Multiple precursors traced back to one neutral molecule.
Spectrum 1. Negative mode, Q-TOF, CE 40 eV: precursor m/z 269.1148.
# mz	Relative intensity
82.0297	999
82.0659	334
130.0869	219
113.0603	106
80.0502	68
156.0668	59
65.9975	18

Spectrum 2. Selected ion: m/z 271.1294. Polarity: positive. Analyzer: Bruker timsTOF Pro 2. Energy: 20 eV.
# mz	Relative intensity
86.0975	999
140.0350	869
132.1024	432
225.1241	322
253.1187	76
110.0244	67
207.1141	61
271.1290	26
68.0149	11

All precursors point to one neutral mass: 270.1221 from 269.1148 as [M-H]-; 270.1221 from 271.1294 as [M+H]+.
Which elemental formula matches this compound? C12H18N2O5
Main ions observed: from the [M-H]- precursor, 130.0869 C6H12NO2-, 113.0603 C6H9O2-, 82.0659 C5H8N-, 82.0297 C4H4NO-, 80.0502 C5H6N-
Putative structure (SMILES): CCCCC(NC(=O)c1c(CO)noc1C)C(=O)O
